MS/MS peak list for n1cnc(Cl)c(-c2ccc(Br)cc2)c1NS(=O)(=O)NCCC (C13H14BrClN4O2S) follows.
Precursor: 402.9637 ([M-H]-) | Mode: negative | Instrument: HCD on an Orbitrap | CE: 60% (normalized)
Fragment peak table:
strong (>30%): 78.918 218.955 245.966 281.943
